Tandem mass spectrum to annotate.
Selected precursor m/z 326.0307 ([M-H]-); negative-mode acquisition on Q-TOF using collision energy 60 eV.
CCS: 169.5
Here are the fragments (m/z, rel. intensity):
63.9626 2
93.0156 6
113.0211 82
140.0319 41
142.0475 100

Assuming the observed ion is [M-H]-, M is 326.0307 + 1.0073 = 327.0380 Da.
Taking C14H11F2NO4S from the 83 candidates at 10 ppm (+0.9 ppm error, RDBE 9).
Fragment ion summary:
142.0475 C7H6F2N-, loss of C7H4O4S
140.0319 C7H4F2N-, loss of C7H6O4S
113.0211 C6H3F2-, loss of C8H7NO4S
These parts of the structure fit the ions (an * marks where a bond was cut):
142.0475 *N(C)c1ccc(F)c(F)c1
140.0319 *N(C)c1ccc(F)c(F)c1
113.0211 *c1ccc(F)c(F)c1
Correct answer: CN(c1ccc(F)c(F)c1)S(=O)(=O)c1cccc(C(=O)O)c1 with formula C14H11F2NO4S
